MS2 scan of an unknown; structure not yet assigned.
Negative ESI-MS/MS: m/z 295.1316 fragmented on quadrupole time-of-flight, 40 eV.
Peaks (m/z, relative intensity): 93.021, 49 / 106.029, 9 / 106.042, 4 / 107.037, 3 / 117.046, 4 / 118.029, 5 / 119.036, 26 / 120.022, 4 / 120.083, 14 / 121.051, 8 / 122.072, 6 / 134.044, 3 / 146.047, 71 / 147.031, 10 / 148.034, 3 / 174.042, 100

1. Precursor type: [M-H]-
2. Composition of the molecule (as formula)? C15H16N6O
3. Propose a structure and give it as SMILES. CCc1ccccc1NC(=O)CNc1nccn2cnnc12
4. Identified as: N-(2-ethylphenyl)-2-({[1,2,4]triazolo[4,3-a]pyrazin-8-yl}amino)acetamide
